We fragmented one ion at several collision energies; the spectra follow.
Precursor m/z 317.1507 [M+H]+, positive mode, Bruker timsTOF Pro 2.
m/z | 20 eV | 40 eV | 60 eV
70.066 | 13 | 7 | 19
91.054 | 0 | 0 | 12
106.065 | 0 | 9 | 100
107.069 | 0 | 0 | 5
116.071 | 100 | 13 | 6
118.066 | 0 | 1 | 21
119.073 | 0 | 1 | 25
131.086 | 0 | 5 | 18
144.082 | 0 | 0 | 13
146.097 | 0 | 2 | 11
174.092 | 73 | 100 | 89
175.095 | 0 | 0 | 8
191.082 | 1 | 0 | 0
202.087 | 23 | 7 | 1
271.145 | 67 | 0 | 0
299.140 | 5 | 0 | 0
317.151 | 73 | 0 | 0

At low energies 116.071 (C5H10NO2+) dominates the spectrum; 106.065 (C7H8N+) does so at high energies.
Which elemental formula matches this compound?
C17H20N2O4
Molecular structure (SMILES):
O=C(O)C1CCCN1C(=O)Cc1ccc(N2CCCC2=O)cc1
